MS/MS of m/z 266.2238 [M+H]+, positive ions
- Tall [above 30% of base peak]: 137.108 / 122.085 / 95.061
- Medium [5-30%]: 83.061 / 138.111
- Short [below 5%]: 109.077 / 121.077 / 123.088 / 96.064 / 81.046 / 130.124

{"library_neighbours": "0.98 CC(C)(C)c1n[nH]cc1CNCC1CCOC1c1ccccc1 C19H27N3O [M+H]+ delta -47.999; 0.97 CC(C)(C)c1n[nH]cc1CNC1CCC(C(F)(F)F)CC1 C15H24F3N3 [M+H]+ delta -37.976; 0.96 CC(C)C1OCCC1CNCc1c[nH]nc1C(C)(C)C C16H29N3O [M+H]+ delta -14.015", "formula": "C15H27N3O", "fragments": "137.108 C8H13N2+, 122.085 C7H10N2+, 121.077 C7H9N2+, 109.077 C6H9N2+, 83.061 C4H7N2+", "rdbe": "4", "groups": "alcohol; secondary amine; pyrazole", "smiles": "CC(C)(C)c1n[nH]cc1CNC1CCC(CO)CC1", "instrument": "Bruker timsTOF Pro 2", "collision_energy": "40 eV"}
